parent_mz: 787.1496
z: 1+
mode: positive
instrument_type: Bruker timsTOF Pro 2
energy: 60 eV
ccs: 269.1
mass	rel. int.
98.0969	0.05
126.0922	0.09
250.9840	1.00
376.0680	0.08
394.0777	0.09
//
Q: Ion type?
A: [2M+H]+
Q: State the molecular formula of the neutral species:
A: C18H19NO5S2
Q: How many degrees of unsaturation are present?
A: 10
Q: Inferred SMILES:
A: CC1C(C(=O)O)CCCN1C(=O)c1ccc(S(=O)(=O)c2ccccc2)s1
